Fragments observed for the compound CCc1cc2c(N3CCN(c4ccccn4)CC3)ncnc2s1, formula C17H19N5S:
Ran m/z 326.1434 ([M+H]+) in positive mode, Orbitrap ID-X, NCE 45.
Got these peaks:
over 30%: m/z 121.0757 [C7H9N2+],147.0914 [C9H11N2+],206.0745 [C10H12N3S+]
5 to 30%: m/z 191.0511 [C9H9N3S+]
up to 5%: m/z 232.0905 [C12H14N3S+],326.1436 [C17H20N5S+]
